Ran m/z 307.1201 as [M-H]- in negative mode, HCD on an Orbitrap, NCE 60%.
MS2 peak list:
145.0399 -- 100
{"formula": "C17H16N4O2", "precursor_ion": "C17H15N4O2-", "groups": "amide, benzene ring, pyridine, pyrimidine", "smiles": "N(CCCn1cnc2ccccc2c1=O)C(=O)c1ccncc1"}
